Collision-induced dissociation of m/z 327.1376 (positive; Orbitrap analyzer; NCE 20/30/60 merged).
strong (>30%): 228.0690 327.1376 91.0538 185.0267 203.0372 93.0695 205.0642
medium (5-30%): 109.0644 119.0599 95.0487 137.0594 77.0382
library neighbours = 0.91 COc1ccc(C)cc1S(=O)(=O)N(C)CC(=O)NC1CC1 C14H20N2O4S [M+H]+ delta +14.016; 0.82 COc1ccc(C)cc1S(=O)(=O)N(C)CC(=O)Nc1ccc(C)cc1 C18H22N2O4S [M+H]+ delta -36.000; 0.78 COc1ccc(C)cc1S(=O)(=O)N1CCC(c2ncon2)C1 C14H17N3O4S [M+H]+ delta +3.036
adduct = [M+H]+
formula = C15H22N2O4S
groups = amide, methoxy, sulfonamide, benzene ring, pyrrolidine
smiles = COc1ccc(C)cc1S(=O)(=O)N(C)CC(=O)N1CCCC1
name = 2-Methoxy-5,N-dimethyl-N-(2-oxo-2-pyrrolidin-1-yl-ethyl)-benzenesulfonamide
